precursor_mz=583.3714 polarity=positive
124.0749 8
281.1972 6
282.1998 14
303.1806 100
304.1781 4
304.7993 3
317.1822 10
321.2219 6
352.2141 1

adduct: [2M+Na]+
formula: C14H24N4O2
name: (2S)-N-[3,5-dimethyl-1-(propan-2-yl)-1H-pyrazol-4-yl]-2-(hydroxymethyl)pyrrolidine-1-carboxamide
smiles: Cc1nn(C(C)C)c(C)c1NC(=O)N1CCCC1CO
instrument: Bruker timsTOF Pro 2
collision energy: stepped 20/40/60 eV
ccs: 236.9
